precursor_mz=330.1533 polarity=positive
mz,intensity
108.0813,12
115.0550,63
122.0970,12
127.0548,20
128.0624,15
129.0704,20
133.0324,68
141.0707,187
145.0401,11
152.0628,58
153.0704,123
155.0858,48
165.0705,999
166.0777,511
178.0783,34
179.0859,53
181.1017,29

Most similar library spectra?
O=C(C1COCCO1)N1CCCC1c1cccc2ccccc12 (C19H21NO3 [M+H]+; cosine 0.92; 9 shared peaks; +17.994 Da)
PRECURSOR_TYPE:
[M+H]+
Possible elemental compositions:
C9H24N5O6P (-1.2 ppm), C19H23NO2S (+3.3 ppm), C16H21F2NO4 (+6.6 ppm), C12H26ClFN3O2P (+7.6 ppm), C10H22F2N5O3P (+9.7 ppm); 41 CHNOPSFCl formulas within 10 ppm
Deduce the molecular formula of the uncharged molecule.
C19H23NO2S
Can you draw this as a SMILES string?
O=S1(=O)CCC(CN2CCCC2c2cccc3ccccc23)C1
Assigned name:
3-{[2-(naphthalen-1-yl)pyrrolidin-1-yl]methyl}-1lambda6-thiolane-1,1-dione
Instrument:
Bruker timsTOF Pro 2
Energy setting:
60 eV
Collision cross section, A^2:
173.1
